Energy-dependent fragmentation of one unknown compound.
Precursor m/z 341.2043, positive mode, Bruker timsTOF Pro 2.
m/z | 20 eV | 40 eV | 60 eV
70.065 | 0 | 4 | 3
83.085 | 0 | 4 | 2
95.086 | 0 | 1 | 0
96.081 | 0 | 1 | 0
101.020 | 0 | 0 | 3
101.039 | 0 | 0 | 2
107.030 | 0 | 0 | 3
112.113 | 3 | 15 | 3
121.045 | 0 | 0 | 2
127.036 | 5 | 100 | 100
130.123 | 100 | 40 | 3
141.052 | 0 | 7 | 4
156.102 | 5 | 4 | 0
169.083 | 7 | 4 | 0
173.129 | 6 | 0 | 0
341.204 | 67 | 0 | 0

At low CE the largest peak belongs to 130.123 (C7H16NO+); by high CE, 127.036 (C7H5F2+) is largest.
ADDUCT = [M+H]+
FRAGMENTS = 130.123 C7H16NO+, 127.036 C7H5F2+, 112.113 C7H14N+
FORMULA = C18H26F2N2O2
SMILES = CC(C)C(NC(=O)N1CCC(C)(CO)CC1)c1ccc(F)cc1F
